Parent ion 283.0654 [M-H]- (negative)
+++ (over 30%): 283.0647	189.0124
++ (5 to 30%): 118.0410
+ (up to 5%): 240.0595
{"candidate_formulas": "C14H12N4OS (-1.8 ppm), C8H15Cl2FN6 (+2.6 ppm), C16H13ClN2O (+3.6 ppm), C15H13N2O2P (+4.3 ppm), C7H14F5N2O2P (+4.8 ppm); 18 CHNOPSFCl formulas within 5 ppm", "formula": "C14H12N4OS", "precursor_ion": "C14H11N4OS-", "groups": "benzene ring, pyridine, pyrimidine", "smiles": "c1(Sc2c(C)ccc3[nH]c(N)nc(=O)c23)ccncc1", "name": "Nolatrexed", "instrument": "Orbitrap ID-X", "collision_energy": "20% (normalized)"}
